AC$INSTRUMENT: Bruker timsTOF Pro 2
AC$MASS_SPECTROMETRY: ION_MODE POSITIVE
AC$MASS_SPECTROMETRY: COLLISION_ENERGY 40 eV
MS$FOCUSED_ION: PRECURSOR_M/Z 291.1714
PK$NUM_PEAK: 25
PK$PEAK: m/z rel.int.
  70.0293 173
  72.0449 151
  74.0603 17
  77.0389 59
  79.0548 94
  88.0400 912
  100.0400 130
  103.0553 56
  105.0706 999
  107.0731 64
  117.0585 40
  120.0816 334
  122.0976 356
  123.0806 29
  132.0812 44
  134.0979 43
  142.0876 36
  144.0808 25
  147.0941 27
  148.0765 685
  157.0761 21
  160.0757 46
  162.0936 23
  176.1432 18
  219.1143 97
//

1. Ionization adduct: [M+H]+
2. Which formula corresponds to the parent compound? C16H22N2O3
3. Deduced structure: Cc1cccc(NC(=O)C(=O)N2CCOCCC2C)c1C
